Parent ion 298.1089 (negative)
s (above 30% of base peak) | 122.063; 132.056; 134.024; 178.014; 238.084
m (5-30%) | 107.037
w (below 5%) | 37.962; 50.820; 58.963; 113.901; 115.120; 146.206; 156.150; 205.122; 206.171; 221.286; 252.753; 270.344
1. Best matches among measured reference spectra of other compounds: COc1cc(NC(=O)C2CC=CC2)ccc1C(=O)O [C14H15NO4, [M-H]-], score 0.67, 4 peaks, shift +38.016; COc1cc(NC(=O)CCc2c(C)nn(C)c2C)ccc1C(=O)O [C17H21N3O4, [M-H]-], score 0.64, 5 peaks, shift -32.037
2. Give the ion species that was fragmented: [M-H]-
3. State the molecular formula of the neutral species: C17H17NO4
4. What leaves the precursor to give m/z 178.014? C9H12
5. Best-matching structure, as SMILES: COc1cc(NC(=O)CCc2ccccc2)ccc1C(=O)O
6. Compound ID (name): 2-methoxy-4-(3-phenylpropanamido)benzoic acid
7. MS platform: Bruker timsTOF Pro 2
8. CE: 40 eV
9. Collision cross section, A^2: 193.3
